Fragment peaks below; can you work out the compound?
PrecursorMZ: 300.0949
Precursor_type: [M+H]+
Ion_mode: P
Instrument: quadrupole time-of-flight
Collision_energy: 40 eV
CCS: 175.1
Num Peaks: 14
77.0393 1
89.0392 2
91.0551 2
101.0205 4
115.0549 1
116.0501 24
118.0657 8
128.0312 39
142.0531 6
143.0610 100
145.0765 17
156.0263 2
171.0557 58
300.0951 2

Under [M+H]+, neutral M equals 300.0949 - 1.0073 = 299.0876 Da.
Mass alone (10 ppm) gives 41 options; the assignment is C16H11F2N3O, error +2.0 ppm, RDBE 12.
Product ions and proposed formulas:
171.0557 C10H7N2O+, loss of C6H5F2N
145.0765 C9H9N2+, loss of C7H3F2NO
128.0312 C6H4F2N+, loss of C10H8N2O
Give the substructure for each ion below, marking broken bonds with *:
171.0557 *C(=O)c1cccc(-n2cccn2)c1
145.0765 *c1cccc(-n2cccn2)c1
128.0312 *Nc1ccc(F)cc1F
Hence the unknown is O=C(Nc1ccc(F)cc1F)c1cccc(-n2cccn2)c1, corresponding to C16H11F2N3O.
Alternative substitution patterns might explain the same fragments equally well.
